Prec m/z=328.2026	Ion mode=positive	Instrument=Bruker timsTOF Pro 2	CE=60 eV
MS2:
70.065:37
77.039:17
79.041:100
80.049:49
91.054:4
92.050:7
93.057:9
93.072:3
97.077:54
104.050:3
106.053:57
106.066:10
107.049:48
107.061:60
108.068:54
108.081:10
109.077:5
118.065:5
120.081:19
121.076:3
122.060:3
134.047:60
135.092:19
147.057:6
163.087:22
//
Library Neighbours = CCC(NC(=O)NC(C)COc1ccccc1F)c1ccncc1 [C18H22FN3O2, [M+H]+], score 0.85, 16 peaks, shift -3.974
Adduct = [M+H-CH3OH]+
Candidate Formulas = C17H30FN3O4 (-1.4 ppm), C20H29N3O3 (+1.8 ppm), C16H33F3NO2P (+4.0 ppm), C20H29F4N (-5.8 ppm), C18H28F3N3O (+8.6 ppm); 28 CHNOPSFCl formulas within 10 ppm
Formula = C20H29N3O3
Groups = amide, methoxy, pyridine, pyrrolidine
Smiles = COc1cncc(C(=O)N2CC(NC(=O)C3CC(C)C3)C(C)(C)C2)c1C
